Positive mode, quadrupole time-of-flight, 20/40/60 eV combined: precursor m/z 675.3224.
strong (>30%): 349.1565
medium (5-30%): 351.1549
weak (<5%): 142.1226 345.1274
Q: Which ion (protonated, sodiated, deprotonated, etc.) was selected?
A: [2M+Na]+
Q: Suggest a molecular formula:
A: C16H26N2O3S
Q: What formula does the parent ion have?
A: C32H52N4NaO6S2+
Q: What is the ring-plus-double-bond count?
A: 5
Q: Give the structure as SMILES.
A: CCN(CC)C(=O)CCCNS(=O)(=O)c1ccc(C)cc1C
